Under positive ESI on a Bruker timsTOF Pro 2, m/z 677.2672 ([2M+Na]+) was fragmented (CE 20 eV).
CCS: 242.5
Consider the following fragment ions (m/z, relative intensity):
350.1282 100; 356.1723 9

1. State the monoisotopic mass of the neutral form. 327.1383
2. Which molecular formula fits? C18H18FN3O2
3. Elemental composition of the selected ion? C36H36F2N6NaO4+
